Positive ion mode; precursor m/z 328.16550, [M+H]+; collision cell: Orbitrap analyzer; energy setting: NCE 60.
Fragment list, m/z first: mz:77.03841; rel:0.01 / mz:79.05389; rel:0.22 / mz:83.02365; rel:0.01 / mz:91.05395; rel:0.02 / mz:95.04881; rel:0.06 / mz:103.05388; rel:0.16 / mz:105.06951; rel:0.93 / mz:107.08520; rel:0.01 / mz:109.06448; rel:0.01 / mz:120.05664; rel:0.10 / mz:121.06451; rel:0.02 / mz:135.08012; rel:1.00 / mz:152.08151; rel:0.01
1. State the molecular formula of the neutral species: C18H21N3O3
2. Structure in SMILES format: CCCc1nc(-c2noc(CC(C)c3ccccc3OC)n2)co1
